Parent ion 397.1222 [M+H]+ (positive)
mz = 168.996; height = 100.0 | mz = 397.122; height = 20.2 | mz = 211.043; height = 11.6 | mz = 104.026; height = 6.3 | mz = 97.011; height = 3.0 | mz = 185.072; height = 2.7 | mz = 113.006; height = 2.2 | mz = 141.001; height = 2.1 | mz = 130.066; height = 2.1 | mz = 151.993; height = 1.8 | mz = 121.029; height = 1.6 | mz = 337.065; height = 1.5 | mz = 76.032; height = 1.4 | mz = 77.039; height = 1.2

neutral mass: 396.1144
candidate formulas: C10H16F3N10O2P (+0.5 ppm), C21H20N2O4S (+1.4 ppm), C14H24ClF3O7 (-3.4 ppm), C19H19F3N2O2S (+7.5 ppm); 181 CHNOPSFCl formulas within 10 ppm
formula: C21H20N2O4S
precursor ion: C21H21N2O4S+
fragments: 211.043 C10H11O3S+; 168.996 C7H5O3S+; 104.026 C7H4O+; 97.011 C5H5S+
groups: amide, sulfone, benzene ring, pyridine
smiles: CC(C)S(=O)(=O)c1ccccc1C(=O)Nc1ccc(Oc2ccccc2)cn1
instrument: Bruker timsTOF Pro 2
collision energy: 20/40/60 eV combined
ccs: 194.5
